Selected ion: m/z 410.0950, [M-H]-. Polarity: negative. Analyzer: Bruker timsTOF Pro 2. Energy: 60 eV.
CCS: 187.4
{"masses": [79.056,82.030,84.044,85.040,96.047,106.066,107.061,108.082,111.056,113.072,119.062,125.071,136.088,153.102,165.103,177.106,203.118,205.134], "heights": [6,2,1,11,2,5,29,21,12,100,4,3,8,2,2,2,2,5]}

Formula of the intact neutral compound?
C16H21N5O4S2
What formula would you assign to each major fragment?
113.072 C5H9N2O-, 108.082 C7H10N-, 107.061 C6H7N2-
What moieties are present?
amide, sulfonamide, pyrrolidine, thiazole, alkyne
Canonical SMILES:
C#CCCC1(CCNC(=O)C2CCCN2S(=O)(=O)c2sc(=O)[nH]c2C)N=N1
